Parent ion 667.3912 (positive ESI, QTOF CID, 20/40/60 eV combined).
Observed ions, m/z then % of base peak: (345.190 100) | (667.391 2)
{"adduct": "[2M+Na]+", "formula": "C16H26N4O3", "rdbe": "6"}
